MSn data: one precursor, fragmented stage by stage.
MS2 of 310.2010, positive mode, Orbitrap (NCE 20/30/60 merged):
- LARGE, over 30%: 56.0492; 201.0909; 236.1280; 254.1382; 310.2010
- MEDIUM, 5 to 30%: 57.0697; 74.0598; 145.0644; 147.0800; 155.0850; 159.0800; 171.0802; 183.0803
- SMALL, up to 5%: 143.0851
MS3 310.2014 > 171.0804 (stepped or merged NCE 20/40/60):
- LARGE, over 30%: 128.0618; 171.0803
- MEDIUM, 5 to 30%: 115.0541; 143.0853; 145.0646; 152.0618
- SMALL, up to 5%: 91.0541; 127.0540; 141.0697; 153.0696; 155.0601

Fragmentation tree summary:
C17H28NO4+ -(C5H17NO3)-> C12H11O+
adduct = [M+H]+
formula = C17H27NO4
class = Benzenoids > Tetralins
smiles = CC(C)(C)NCC(O)COc1cccc2c1CC(O)C(O)C2
name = nadolol
